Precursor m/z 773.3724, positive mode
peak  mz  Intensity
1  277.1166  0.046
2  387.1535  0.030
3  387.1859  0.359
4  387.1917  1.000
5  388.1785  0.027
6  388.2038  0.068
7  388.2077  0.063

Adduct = [2M+H]+
Neutral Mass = 386.1842
Formula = C21H26N2O5
Fragments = 387.1917 C21H27N2O5+, 277.1166 C14H17N2O4+
Smiles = c1(NC(=O)C2CCCCC2)cc(NC(=O)C2(C(=O)O)CC=CC2)ccc1OC
Instrument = Bruker timsTOF Pro 2
Collision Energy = 20 eV
